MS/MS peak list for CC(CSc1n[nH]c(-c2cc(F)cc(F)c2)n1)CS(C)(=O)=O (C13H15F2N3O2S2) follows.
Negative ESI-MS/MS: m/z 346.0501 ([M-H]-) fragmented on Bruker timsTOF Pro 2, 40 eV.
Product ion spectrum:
78.986;12.7 (CH3O2S-) | 139.024;2.3 | 180.038;13.0 (C8H4F2N3-) | 182.996;16.9 | 211.002;13.9 | 212.010;100.0 (C8H4F2N3S-) | 224.010;3.0 (C9H4F2N3S-)
